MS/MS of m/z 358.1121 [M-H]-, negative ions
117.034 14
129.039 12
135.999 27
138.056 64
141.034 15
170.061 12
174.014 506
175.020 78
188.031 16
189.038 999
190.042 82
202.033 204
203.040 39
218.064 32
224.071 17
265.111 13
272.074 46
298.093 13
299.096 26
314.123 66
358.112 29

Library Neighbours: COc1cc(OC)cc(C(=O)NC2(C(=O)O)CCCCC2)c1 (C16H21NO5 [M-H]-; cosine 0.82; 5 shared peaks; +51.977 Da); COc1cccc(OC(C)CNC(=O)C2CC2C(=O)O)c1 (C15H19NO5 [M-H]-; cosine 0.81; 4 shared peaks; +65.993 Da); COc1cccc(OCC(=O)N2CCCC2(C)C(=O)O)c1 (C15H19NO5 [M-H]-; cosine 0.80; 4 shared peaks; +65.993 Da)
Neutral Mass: 359.1191
Formula: C19H21NO4S
Precursor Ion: C19H20NO4S-
Smiles: COc1ccc(-c2ccc(CNC(=O)C3CCC(C(=O)O)C3)s2)cc1
Instrument: Bruker timsTOF Pro 2
Collision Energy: 40 eV
Ccs: 197.7
